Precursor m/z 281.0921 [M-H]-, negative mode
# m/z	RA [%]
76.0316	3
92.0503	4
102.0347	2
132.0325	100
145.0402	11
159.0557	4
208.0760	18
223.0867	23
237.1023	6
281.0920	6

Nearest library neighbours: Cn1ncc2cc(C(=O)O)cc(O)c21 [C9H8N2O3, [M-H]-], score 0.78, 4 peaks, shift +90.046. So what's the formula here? C16H14N2O3. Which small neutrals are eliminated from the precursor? CO2 (carbon dioxide) to 237.1023. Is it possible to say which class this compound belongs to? Indazoles. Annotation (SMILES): c1cccc2c(OCC(=O)O)nn(Cc3ccccc3)c12. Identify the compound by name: bendazac. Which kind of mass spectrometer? Orbitrap ID-X, MSn scans merged into one pseudo-MS2. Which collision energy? NCE 15/20/40/60 merged.
